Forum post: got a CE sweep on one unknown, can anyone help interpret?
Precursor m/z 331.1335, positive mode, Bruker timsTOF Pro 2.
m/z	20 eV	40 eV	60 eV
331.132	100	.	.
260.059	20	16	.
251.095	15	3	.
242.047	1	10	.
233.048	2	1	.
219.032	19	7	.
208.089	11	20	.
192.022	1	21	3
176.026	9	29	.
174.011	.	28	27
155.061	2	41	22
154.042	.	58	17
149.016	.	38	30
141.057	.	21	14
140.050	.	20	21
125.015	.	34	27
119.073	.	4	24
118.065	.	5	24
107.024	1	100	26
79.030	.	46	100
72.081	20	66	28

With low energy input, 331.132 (C17H20ClN4O+) is the prominent product ion; with high energy input, 79.030 (C4H3N2+) is.
ADDUCT	[M+H]+
FRAGMENTS	260.059 C13H11ClN3O+; 208.089 C12H15ClN+; 176.026 C10H7ClN+; 154.042 C8H9ClN+; 149.016 C9H6Cl+; 141.057 C10H7N+; 125.015 C7H6Cl+; 119.073 C8H9N+
FORMULA	C17H19ClN4O
NAME	5-{[2-(2-chlorophenyl)-2-(pyrrolidin-1-yl)ethyl]amino}-2-methyl-1,3-oxazole-4-carbonitrile
SMILES	c1(NCC(c2ccccc2Cl)N2CCCC2)oc(C)nc1C#N
